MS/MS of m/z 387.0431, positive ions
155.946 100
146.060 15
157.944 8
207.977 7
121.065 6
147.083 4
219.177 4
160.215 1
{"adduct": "[M+Na]+", "neutral_mass": "364.0535", "formula": "C15H17BrN4O2", "rdbe": "9", "smiles": "CCc1nc(C2(NC(=O)c3ccc(Br)cn3)CCCC2)no1", "instrument": "Bruker timsTOF Pro 2", "collision_energy": "60 eV", "ccs": "190.4"}
